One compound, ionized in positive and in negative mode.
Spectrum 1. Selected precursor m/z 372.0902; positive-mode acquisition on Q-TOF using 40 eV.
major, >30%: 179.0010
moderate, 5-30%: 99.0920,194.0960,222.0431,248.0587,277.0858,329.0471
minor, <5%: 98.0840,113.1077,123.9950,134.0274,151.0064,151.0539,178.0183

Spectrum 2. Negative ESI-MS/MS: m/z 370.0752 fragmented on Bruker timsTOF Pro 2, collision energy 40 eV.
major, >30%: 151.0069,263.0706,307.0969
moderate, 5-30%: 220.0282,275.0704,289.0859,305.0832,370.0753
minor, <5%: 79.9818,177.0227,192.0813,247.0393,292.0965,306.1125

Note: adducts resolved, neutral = 371.0829 from 372.0902 as [M+H]+; 371.0825 from 370.0752 as [M-H]-.
1. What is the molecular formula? C14H18ClN5O3S
2. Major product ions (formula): from the [M-H]- precursor, 289.0859 C14H14ClN4O-, 275.0704 C13H12ClN4O-, 263.0706 C12H12ClN4O-, 220.0282 C10H7ClN3O-, 151.0069 C7H4ClN2-
3. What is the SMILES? NS(=O)(=O)CCN1CCN(C(=O)c2n[nH]c3ccc(Cl)cc23)CC1
4. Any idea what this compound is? 2-[4-(5-chloro-1H-indazole-3-carbonyl)piperazin-1-yl]ethane-1-sulfonamide
